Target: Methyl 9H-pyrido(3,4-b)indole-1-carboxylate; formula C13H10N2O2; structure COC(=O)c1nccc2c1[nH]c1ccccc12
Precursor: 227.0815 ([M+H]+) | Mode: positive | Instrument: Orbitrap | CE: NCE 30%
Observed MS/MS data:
ABUNDANT (over 30%):
185.0708
LESS ABUNDANT (5 to 30%):
227.0814; 213.0657; 167.0603
LOW ABUNDANCE (up to 5%):
195.0551
